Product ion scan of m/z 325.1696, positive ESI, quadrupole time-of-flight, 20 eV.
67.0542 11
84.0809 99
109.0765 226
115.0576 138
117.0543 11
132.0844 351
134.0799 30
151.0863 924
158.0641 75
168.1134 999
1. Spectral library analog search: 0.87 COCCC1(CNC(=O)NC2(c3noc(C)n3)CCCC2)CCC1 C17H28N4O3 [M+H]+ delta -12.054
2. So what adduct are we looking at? [M+H]+
3. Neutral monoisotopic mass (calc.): 324.1620
4. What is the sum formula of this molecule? C15H24N4O2S
5. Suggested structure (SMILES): CSC1CCCC1NC(=O)NC1(c2noc(C)n2)CCCC1
6. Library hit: 1-[1-(5-methyl-1,2,4-oxadiazol-3-yl)cyclopentyl]-3-[2-(methylsulfanyl)cyclopentyl]urea
